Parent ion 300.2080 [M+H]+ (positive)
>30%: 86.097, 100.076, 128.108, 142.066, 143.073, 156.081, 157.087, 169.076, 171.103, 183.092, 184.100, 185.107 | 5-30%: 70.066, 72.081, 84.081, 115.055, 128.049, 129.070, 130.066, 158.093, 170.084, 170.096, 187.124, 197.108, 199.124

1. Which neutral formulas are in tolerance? C8H26FN9S (-2.9 ppm), C17H30ClNO (-2.9 ppm), C18H25N3O (+3.2 ppm); 11 CHNOPSFCl formulas within 10 ppm
2. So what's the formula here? C18H25N3O
3. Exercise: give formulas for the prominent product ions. 185.107 C12H13N2+; 184.100 C12H12N2+; 183.092 C12H11N2+; 169.076 C11H9N2+; 100.076 C5H10NO+
4. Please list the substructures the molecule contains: tertiary amine; benzene ring; pyridine
5. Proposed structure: CCc1cc(NCCN2CCCOCC2)c2ccccc2n1
6. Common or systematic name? 2-ethyl-N-[2-(1,4-oxazepan-4-yl)ethyl]quinolin-4-amine
7. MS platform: Bruker timsTOF Pro 2
8. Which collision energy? 60 eV
9. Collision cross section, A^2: 174.7
